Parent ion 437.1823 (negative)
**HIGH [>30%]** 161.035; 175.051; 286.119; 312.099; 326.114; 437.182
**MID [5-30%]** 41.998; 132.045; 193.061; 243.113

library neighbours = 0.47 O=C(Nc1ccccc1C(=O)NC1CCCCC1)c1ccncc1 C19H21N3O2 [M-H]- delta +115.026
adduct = [M-H]-
formula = C23H26N4O5
precursor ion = C23H25N4O5-
fragments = 326.114 C17H16N3O4-, 312.099 C16H14N3O4-, 286.119 C15H16N3O3-, 175.051 C9H7N2O2-, 161.035 C8H5N2O2-
smiles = O=C(CCn1c(=O)c2ccccc2n(CC(=O)NC2CCCC2)c1=O)NCc1ccco1
instrument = Orbitrap ID-X
collision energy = merged NCE 20/30/60
